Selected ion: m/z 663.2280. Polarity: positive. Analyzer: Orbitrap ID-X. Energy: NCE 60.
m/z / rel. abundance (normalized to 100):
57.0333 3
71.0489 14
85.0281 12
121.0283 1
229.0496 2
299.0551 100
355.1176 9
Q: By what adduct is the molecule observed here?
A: [M+H]+
Q: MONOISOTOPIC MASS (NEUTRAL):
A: 662.2211
Q: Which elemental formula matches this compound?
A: C32H38O15
Q: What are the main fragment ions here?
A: 355.1176 C20H19O6+, 85.0281 C4H5O2+, 71.0489 C4H7O+, 57.0333 C3H5O+
Q: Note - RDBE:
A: 14
Q: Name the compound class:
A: Phenylpropanoids and polyketides > Flavonoids
Q: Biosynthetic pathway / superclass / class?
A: Shikimates and Phenylpropanoids; Flavonoids; Flavonols
Q: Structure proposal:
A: CC(C)=CCc1c(OC2OC(CO)C(O)C(O)C2O)cc(O)c2c(=O)c(OC3OC(C)C(O)C(O)C3O)c(-c3ccc(O)cc3)oc12
Q: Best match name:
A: Epimedoside A
Q: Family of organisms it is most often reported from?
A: Berberidaceae
